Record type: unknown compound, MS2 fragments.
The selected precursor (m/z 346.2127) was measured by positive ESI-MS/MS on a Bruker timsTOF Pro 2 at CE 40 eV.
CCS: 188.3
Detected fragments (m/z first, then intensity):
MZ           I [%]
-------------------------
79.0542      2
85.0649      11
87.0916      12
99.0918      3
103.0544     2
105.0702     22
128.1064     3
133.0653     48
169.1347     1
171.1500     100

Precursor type [M+H]+; M(neutral) = 346.2127 - 1.0073 = 345.2054 Da.
27 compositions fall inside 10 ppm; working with C19H27N3O3 (+0.5 ppm; RDBE 8).
How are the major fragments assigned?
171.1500 C9H19N2O+, loss of C10H9NO2
133.0653 C9H9O+, loss of C10H19N3O2
105.0702 C8H9+, loss of C11H19N3O3
87.0916 C4H11N2+, loss of C15H17NO3
85.0649 C5H9O+, loss of C14H19N3O2
Taken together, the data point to c12ccccc1OCCC2NC(=O)N1CCN(CC2CCCO2)CC1 (C19H27N3O3).
